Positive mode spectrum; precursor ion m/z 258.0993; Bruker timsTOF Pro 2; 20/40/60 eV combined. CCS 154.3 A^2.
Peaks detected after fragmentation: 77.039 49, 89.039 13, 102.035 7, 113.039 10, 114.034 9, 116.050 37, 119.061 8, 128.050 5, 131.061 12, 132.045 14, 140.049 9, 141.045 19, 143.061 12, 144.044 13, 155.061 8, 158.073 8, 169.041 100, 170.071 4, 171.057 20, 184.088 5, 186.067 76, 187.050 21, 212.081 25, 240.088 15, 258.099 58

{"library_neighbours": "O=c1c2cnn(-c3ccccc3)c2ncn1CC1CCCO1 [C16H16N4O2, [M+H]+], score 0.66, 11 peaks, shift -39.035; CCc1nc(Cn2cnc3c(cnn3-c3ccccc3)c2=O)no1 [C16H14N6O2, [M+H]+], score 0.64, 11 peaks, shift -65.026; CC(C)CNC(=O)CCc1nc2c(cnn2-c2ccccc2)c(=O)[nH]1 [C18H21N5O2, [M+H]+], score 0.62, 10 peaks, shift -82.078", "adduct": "[M+H]+", "formula": "C12H11N5O2", "precursor_ion": "C12H12N5O2+", "fragments": "240.088 C12H10N5O+; 77.039 C6H5+", "diagnostic_ions": "77.039 = phenyl", "smiles": "c1ccccc1-n1ncc2c(=O)n(CCO)nnc21"}
